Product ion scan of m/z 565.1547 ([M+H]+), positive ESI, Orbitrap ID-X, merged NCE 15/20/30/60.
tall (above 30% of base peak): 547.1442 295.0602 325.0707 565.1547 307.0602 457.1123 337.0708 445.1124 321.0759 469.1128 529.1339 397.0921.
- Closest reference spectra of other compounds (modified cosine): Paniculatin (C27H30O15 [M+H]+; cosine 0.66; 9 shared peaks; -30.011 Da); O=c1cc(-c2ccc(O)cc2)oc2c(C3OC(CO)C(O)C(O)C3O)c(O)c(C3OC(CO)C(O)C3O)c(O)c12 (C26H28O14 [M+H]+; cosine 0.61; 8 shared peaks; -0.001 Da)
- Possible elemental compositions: C26H28O14 (-0.9 ppm), C29H26F5O4P (-2.6 ppm), C33H31Cl2FOS (+3.1 ppm); 389 CHNOPSFCl formulas within 5 ppm
- What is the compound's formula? C26H28O14
- State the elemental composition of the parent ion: C26H29O14+
- Identify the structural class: Phenylpropanoids and polyketides > Flavonoids > Flavonoid glycosides
- Classify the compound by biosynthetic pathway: Shikimates and Phenylpropanoids / Flavonoids
- Inferred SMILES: O=c1cc(-c2ccc(O)cc2)oc2c(C3OCC(O)C(O)C3O)c(O)c(C3OC(CO)C(O)C(O)C3O)c(O)c12
- Structure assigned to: Vicenin 3
